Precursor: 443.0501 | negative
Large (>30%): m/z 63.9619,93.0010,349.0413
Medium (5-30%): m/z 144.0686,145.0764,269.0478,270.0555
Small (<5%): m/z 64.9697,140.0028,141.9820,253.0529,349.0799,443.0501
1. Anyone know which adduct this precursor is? [M-H]-
2. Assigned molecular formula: C18H21ClN2O5S2
3. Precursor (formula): C18H20ClN2O5S2-
4. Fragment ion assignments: 349.0413 C16H14ClN2O3S-; 145.0764 C9H9N2-; 144.0686 C9H8N2-; 93.0010 C2H5O2S-; 64.9697 HO2S-; 63.9619 O2S-
5. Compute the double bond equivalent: 9
6. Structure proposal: CCS(=O)(=O)N1CCCc2cc(NS(=O)(=O)c3cc(Cl)ccc3OC)ccc21
7. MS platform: Orbitrap ID-X
8. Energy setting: merged NCE 20/30/60
